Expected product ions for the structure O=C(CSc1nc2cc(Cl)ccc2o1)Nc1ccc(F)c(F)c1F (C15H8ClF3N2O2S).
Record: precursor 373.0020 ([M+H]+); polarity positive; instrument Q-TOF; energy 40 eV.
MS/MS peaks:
98.9994 24
114.0107 23
126.9948 26
142.0055 100
146.0223 42 C6H3F3N+
156.0215 29
279.0130 46
299.0202 98
CCS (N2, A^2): 176.8
